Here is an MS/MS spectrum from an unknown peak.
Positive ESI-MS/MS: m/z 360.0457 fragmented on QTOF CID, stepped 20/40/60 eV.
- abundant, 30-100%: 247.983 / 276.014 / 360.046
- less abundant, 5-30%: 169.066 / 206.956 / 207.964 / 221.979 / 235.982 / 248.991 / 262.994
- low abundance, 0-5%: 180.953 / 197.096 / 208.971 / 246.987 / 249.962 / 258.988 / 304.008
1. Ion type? [M+H]+
2. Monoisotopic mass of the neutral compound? 359.0382
3. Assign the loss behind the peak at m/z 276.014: C3H4N2O
4. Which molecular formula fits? C15H14BrN5O
5. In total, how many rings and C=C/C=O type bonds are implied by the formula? 11
6. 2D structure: Cc1noc(C2CCCN2c2ncnc3ccc(Br)cc23)n1
7. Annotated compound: 6-bromo-4-[2-(3-methyl-1,2,4-oxadiazol-5-yl)pyrrolidin-1-yl]quinazoline
